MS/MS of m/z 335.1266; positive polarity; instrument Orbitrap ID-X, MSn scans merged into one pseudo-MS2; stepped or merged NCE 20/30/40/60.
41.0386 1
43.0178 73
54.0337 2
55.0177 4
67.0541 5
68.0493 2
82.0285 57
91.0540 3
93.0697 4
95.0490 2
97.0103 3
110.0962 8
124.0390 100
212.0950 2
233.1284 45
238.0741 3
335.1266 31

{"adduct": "[M+H]+", "candidate_formulas": "C11H24F2N2O3S2 (-1.0 ppm), C16H19ClN4O2 (-1.0 ppm), C12H17F3N6S (+1.7 ppm); 38 CHNOPSFCl formulas within 5 ppm", "formula": "C16H19ClN4O2", "fragments": "233.1284 C13H17N2O2+, 124.0390 C6H6NO2+, 110.0962 C7H12N+, 82.0285 C4H4NO+, 67.0541 C5H7+", "rdbe": "9", "smiles": "Cc1noc(C)c1C(=O)N1C2CCC1CC(n1cc(Cl)cn1)C2"}
